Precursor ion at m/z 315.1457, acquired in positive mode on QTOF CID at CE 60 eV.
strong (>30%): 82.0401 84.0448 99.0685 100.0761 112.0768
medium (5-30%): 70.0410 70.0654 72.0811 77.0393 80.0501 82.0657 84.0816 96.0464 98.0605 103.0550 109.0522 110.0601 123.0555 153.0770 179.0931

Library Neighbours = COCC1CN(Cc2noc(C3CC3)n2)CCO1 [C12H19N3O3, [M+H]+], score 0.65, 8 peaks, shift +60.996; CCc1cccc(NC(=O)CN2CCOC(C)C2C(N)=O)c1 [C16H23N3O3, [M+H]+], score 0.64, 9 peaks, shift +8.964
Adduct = [M+H-H2O]+
Candidate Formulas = C16H20N4O4 (+1.6 ppm), C9H17F5N8 (-1.9 ppm), C13H24ClF3N2O2 (+3.5 ppm), C11H21ClN8O2 (+4.2 ppm), C11H26FN2O6P (-6.8 ppm); 48 CHNOPSFCl formulas within 10 ppm
Formula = C16H20N4O4
Smiles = O=C(COc1ccc(CO)cc1)N1CCOC(Cn2ccnn2)C1
